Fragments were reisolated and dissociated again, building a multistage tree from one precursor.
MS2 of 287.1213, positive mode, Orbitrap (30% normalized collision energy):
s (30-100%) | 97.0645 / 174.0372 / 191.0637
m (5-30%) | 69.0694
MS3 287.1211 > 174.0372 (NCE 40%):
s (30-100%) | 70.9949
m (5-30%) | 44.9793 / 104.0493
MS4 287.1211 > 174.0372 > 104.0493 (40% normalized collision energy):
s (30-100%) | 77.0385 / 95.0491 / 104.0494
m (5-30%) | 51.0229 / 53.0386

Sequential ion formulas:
C16H19N2OS+ -(C6H11NO)-> C10H8NS+
Question: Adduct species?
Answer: [M+H]+
Question: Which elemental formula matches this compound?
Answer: C16H18N2OS
Question: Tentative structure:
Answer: CC1(C)CC1C(=O)NCc1csc(-c2ccccc2)n1
